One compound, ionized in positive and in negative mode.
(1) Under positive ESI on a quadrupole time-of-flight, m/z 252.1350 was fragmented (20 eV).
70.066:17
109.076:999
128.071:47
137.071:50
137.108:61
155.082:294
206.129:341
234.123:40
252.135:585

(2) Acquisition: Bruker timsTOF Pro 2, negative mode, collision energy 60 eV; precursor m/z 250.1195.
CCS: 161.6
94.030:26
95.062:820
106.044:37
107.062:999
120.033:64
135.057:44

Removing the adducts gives 251.1277 from 252.1350 as [M+H]+, 251.1268 from 250.1195 as [M-H]-.
formula: C12H17N3O3
fragments: from the [M+H]+ precursor, 234.123 C12H16N3O2+, 206.129 C11H16N3O+, 137.071 C7H9N2O+, 128.071 C6H10NO2+, 109.076 C6H9N2+
smiles: Cc1cc(C)n(CC(=O)N(CC(=O)O)C2CC2)n1
name: 2-[N-cyclopropyl-2-(3,5-dimethyl-1H-pyrazol-1-yl)acetamido]acetic acid
